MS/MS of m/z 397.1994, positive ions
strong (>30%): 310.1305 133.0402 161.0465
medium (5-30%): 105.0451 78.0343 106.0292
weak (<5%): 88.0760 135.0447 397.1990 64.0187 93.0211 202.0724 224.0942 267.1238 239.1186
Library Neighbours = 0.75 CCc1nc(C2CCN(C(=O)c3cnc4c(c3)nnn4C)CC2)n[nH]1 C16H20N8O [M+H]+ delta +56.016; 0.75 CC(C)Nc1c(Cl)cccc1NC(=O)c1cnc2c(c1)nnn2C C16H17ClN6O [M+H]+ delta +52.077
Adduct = [M+H]+
Formula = C20H24N6O3
Fragments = 310.1305 C16H16N5O2+; 161.0465 C7H5N4O+; 88.0760 C4H10NO+; 78.0343 C5H4N+
Neutral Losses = C4H9NO (morpholine) to 310.1305
Groups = amide; methoxy; tertiary amine; benzene ring; pyridine; morpholine
Smiles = COc1ccc(C(CNC(=O)c2cnc3c(c2)nnn3C)N2CCOCC2)cc1
Instrument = Bruker timsTOF Pro 2
Collision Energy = stepped 20/40/60 eV
Ccs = 202.1
